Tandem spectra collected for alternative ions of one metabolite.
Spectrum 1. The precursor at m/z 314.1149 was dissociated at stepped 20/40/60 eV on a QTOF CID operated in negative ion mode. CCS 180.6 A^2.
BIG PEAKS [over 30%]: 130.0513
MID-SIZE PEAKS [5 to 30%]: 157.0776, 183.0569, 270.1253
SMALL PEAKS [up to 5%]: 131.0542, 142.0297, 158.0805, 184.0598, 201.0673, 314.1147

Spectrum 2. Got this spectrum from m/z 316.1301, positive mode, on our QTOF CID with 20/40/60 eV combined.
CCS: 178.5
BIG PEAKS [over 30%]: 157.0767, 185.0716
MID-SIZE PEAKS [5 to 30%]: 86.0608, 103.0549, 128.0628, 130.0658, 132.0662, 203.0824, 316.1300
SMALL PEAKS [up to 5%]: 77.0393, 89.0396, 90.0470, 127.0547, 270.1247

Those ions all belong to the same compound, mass 315.1222 from 314.1149 as [M-H]-, 315.1228 from 316.1301 as [M+H]+.
formula: C16H17N3O4
fragments: from the [M-H]- precursor, 270.1253 C15H16N3O2-; 183.0569 C11H7N2O-; 157.0776 C10H9N2-; 130.0513 C5H8NO3-
name: 4-{2-[4-(1H-pyrazol-1-yl)phenyl]acetyl}morpholine-3-carboxylic acid
smiles: O=C(O)C1COCCN1C(=O)Cc1ccc(-n2cccn2)cc1
